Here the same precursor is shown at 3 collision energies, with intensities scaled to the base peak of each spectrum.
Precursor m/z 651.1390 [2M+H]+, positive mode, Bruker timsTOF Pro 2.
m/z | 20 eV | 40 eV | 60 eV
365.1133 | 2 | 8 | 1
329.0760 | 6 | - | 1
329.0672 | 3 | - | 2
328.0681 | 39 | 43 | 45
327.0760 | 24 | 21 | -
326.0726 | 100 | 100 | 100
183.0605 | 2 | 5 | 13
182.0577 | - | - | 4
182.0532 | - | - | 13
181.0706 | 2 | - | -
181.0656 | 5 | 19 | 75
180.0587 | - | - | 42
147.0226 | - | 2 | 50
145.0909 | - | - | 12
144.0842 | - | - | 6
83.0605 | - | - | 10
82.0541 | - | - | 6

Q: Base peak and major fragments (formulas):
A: 326.0726 C14H17ClN3O2S+; 180.0587 C8H10N3S+
Q: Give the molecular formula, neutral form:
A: C14H16ClN3O2S
Q: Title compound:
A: 7-chloro-1-[(1-methyl-1H-pyrazol-4-yl)sulfonyl]-2,3,4,5-tetrahydro-1H-1-benzazepine
Q: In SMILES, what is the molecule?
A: Cn1cc(S(=O)(=O)N2CCCCc3cc(Cl)ccc32)cn1
